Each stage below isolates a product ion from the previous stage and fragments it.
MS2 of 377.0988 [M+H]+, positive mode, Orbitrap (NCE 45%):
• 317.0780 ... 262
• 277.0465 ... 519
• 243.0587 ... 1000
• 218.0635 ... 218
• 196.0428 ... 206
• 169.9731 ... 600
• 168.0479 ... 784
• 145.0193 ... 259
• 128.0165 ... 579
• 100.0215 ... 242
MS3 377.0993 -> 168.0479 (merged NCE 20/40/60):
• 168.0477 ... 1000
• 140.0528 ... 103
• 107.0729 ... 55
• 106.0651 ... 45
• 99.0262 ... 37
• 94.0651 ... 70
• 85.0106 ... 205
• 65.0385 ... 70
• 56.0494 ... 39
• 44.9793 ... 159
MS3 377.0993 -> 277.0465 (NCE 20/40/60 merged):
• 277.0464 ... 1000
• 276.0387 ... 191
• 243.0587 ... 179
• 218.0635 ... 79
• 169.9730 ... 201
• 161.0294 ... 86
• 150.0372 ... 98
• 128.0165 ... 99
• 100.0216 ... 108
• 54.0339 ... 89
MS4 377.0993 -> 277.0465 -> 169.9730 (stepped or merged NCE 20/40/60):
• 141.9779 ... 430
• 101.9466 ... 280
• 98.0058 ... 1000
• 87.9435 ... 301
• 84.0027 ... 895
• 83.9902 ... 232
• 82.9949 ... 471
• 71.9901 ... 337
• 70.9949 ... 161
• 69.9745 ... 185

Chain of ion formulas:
C18H21N2O3S2+ -(C5H8O2)-> C13H13N2OS2+ -(C7H9N)-> C6H4NOS2+
Elemental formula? C18H20N2O3S2. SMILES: CCC(Sc1nc2c(c(=O)n1-c1ccc(C)cc1)SCC2)C(=O)OC.
